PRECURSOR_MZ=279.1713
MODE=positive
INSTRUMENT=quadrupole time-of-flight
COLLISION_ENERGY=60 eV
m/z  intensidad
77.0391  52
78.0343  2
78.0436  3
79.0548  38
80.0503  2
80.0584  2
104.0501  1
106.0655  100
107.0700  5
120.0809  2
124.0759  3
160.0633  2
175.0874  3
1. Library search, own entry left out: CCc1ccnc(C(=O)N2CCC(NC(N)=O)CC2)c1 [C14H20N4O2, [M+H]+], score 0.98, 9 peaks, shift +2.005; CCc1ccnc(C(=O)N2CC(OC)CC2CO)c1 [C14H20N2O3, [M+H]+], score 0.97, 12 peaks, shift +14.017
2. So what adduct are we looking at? [M+H]+
3. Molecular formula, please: C15H22N2O3
4. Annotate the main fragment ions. 175.0874 C10H11N2O+; 124.0759 C7H10NO+; 106.0655 C7H8N+; 79.0548 C6H7+; 77.0391 C6H5+
5. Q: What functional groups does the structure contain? amide, methoxy, pyridine, pyrrolidine
6. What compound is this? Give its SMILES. C1(COC)CC(OC)CN1C(=O)c1cc(CC)ccn1
